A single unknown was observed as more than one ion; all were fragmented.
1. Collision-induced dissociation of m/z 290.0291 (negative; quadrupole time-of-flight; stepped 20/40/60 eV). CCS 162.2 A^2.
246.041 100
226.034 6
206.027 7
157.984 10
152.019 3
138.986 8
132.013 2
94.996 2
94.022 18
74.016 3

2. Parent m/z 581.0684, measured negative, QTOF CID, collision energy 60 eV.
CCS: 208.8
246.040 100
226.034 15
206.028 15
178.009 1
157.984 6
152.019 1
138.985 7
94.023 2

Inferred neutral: 291.0364 from 290.0291 as [M-H]-, 291.0378 from 581.0684 as [2M-H]-
{"formula": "C11H11F2NO4S", "fragments": "from the [M-H]- precursor, 246.041 C10H10F2NO2S-, 226.034 C10H9FNO2S-, 157.984 C6H3FO2S-, 138.986 C6H3O2S-, 94.022 C6H3F-", "smiles": "O=C(O)c1ccc(S(=O)(=O)N2CCC(F)C2)cc1F"}
